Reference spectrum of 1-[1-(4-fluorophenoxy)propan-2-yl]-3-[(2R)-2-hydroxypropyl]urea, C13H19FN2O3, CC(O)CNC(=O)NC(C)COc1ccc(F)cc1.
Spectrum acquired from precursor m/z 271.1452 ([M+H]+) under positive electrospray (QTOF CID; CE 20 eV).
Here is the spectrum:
170.0981:999 76.0763:626 153.0716:250 125.0399:52 253.1353:46 271.1460:30 159.1131:27
Ion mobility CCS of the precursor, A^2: 162.5
